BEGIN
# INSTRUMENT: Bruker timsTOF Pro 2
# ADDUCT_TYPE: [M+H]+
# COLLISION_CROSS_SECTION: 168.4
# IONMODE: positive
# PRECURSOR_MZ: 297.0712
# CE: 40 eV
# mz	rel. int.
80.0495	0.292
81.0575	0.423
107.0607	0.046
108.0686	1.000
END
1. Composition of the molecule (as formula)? C13H13FN2O3S
2. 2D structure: COc1cc(S(=O)(=O)Nc2ccc(C)nc2)ccc1F
